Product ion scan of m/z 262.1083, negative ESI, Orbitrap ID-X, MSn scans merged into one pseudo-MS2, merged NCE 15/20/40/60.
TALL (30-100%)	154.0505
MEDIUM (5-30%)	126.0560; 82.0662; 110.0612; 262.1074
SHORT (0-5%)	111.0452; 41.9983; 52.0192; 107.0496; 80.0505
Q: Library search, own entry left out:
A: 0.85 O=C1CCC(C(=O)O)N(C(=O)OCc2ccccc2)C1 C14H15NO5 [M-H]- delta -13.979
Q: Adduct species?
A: [M-H]-
Q: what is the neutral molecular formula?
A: C14H17NO4
Q: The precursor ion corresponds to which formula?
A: C14H16NO4-
Q: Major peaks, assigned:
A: 154.0505 C7H8NO3-, 126.0560 C6H8NO2-, 111.0452 C6H7O2-, 110.0612 C6H8NO-, 82.0662 C5H8N-
Q: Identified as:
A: (S)-1-N-Cbz-Pipecolinic acid
Q: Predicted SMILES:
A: O=C(O)C1CCCCN1C(=O)OCc1ccccc1
